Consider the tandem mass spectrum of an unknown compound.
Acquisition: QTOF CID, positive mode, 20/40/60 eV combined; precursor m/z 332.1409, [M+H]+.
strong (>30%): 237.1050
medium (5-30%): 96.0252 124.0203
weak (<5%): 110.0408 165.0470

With [M+H]+ as the ion type, we get M = 332.1409 - 1.0073 = 331.1336.
Formula: C17H18FN3O3, +1.2 ppm, RDBE 10 (one of 55 candidates at 10 ppm).
Fragment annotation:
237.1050 C12H14FN2O2+, loss of C5H5NO
124.0203 C6H3FNO+, loss of C11H16N2O2
96.0252 C5H3FN+, loss of C12H16N2O3
Assigned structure c1(C(=O)N2CC(OC)CC2COc2cccnc2)ncccc1F; molecular formula C17H18FN3O3.
